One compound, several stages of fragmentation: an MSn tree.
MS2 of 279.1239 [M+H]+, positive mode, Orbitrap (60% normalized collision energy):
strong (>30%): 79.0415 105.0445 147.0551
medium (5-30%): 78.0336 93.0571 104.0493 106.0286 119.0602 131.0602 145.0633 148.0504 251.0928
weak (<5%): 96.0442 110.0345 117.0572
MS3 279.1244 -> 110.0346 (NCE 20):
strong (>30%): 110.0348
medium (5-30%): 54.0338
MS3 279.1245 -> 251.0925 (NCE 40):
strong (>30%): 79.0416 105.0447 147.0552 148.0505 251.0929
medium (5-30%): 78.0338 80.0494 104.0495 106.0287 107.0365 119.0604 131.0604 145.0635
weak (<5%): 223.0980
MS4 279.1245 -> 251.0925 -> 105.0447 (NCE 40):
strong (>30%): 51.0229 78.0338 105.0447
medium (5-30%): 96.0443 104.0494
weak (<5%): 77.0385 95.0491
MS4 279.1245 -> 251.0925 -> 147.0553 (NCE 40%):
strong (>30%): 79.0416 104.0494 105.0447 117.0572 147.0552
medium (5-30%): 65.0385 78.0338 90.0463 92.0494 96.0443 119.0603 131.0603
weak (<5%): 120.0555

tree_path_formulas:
C16H15N4O+ -(C2H4)-> C14H11N4O+ -(C8H6N2O)-> C6H5N2+
Formula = C16H14N4O
Smiles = c1cc(-c2nc(C3(c4ccncc4)CCC3)no2)ccn1
